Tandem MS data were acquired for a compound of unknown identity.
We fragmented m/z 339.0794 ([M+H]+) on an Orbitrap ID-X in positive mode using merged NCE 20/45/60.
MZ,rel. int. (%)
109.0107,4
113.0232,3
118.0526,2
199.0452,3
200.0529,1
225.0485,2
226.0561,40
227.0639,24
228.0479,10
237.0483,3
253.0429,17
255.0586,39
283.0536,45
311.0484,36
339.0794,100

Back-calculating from [M+H]+, 339.0794 - 1.0073 yields a neutral mass of 338.0721 Da.
51 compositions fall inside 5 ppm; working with C18H14N2O3S (-1.2 ppm; RDBE 13).
Which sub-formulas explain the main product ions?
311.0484 C16H11N2O3S+, loss of ethylene (C2H4)
283.0536 C15H11N2O2S+, loss of C3H4O
255.0586 C14H11N2OS+, loss of C4H4O2
253.0429 C14H9N2OS+, loss of C4H6O2
227.0639 C13H11N2S+, loss of C5H4O3
226.0561 C13H10N2S+, loss of C5H5O3
Fragment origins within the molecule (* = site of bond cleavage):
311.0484 *OC=C(O*)C(=O)Nc1ccc(-c2nc3ccccc3s2)cc1
255.0586 *C(=O)Nc1ccc(-c2nc3ccccc3s2)cc1
253.0429 *C(=O)Nc1ccc(-c2nc3ccccc3s2)cc1
227.0639 *Nc1ccc(-c2nc3ccccc3s2)cc1
Formula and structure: C18H14N2O3S; O=C(Nc1ccc(-c2nc3ccccc3s2)cc1)C1=COCCO1
Isomers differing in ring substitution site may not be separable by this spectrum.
